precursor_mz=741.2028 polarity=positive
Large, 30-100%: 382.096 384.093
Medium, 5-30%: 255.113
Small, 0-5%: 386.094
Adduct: [2M+Na]+
Neutral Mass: 359.1070
Formula: C15H22ClN3O3S
Fragments: 382.096 C15H22ClN3NaO3S+
Groups: amide, sulfonamide, piperidine, aryl chloride
Smiles: O=C(c1cc(Cl)c[nH]1)N1CCCC(S(=O)(=O)NC2CCCC2)C1
Name: 1-(4-chloro-1H-pyrrole-2-carbonyl)-N-cyclopentylpiperidine-3-sulfonamide
Instrument: Bruker timsTOF Pro 2
Collision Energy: stepped 20/40/60 eV
Ccs: 262.9
